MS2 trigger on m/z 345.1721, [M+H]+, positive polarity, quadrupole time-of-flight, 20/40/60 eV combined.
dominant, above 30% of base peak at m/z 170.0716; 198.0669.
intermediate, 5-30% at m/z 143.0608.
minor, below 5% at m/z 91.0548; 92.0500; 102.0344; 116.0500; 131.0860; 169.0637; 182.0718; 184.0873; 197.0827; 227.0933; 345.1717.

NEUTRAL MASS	344.1637
PRECURSOR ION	C21H21N4O+
FRAGMENTS	198.0669 C11H8N3O+; 170.0716 C10H8N3+; 116.0500 C8H6N+
DIAGNOSTIC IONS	91.0548 = benzyl/tropylium
FORMULA	C21H20N4O
RDBE	14
GROUPS	amide; aniline nitrogen; benzene ring
SMILES	CC1CN(C(=O)c2cccc(Nc3cnccn3)c2)C1c1ccccc1
